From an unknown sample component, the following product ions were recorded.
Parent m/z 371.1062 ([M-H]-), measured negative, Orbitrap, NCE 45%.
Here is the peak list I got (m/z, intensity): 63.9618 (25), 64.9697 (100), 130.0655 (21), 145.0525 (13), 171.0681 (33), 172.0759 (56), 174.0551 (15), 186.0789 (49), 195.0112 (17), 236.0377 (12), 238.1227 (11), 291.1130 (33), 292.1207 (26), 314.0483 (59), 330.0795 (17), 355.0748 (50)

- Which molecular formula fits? C19H20N2O4S
- Structural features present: methoxy, sulfonamide, benzene ring
- Connectivity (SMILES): COc1ccc(CNS(=O)(=O)c2ccc(-c3c(C)noc3C)cc2)cc1
- Known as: 4-(3,5-DIMETHYL-1,2-OXAZOL-4-YL)-N-[(4-METHOXYPHENYL)METHYL]BENZENE-1-SULFONAMIDE
